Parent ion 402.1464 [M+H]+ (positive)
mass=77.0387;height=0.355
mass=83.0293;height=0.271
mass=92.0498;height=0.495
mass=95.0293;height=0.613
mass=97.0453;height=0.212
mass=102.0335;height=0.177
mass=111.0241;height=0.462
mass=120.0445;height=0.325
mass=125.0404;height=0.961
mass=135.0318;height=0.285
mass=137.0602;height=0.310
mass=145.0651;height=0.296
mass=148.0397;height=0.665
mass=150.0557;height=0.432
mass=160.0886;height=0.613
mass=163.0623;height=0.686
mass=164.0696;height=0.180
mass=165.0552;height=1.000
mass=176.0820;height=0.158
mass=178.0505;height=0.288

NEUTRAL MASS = 401.1387
CANDIDATE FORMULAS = C20H20FN3O5 (+1.1 ppm), C15H20F5N3O4 (+4.3 ppm), C15H26F3N3O2S2 (-6.8 ppm), C14H26Cl2F5N3 (-8.2 ppm); 138 CHNOPSFCl formulas within 10 ppm
FORMULA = C20H20FN3O5
PRECURSOR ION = C20H21FN3O5+
FRAGMENTS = 148.0397 C8H6NO2+, 125.0404 C7H6FO+, 111.0241 C6H4FO+, 95.0293 C6H4F+, 77.0387 C6H5+
RDBE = 12
SMILES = CCC(Oc1ccc(F)cc1)C(=O)Nc1nonc1-c1ccc(OC)c(OC)c1
INSTRUMENT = Bruker timsTOF Pro 2
COLLISION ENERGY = 60 eV
CCS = 192.1
